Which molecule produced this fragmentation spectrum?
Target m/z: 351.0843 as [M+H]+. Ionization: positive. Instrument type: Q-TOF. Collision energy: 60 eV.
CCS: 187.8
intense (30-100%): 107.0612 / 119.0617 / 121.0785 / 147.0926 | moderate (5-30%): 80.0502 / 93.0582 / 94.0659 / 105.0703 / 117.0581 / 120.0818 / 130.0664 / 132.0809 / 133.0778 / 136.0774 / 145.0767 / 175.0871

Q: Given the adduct [M+H]+, what is the neutral mass? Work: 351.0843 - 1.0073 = 350.0770 Da.
Taking C16H18N2O3S2 from the 124 candidates at 10 ppm (+3.3 ppm error, RDBE 9).
Fragment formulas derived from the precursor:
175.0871 C10H11N2O+, loss of C6H8O2S2
147.0926 C9H11N2+, loss of C7H8O3S2
132.0809 C9H10N+, loss of C7H9NO3S2
120.0818 C8H10N+, loss of C8H9NO3S2
119.0617 C7H7N2+, loss of C9H12O3S2
117.0581 C8H7N+, loss of C8H12NO3S2
107.0612 C6H7N2+, loss of C10H12O3S2
Interpreted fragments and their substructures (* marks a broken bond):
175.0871 *Nc1ccc(N2CCCC2=O)cc1
With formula C16H18N2O3S2, the structure that explains the spectrum is c1cc(NS(=O)(=O)c2ccc(CC)s2)ccc1N1CCCC1=O.
